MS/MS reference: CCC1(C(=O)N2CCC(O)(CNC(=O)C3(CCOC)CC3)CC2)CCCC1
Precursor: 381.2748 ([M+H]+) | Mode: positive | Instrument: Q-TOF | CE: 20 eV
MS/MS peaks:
m/z 97.1018, intensity 25.7, ann C7H13+
m/z 127.0761, intensity 15.8, ann C7H11O2+
m/z 210.1494, intensity 10.3, ann C12H20NO2+
m/z 239.1757, intensity 100.0, ann C13H23N2O2+
m/z 363.2645, intensity 37.6, ann C21H35N2O3+
m/z 381.2747, intensity 21.8, ann C21H37N2O4+
CCS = 197.0
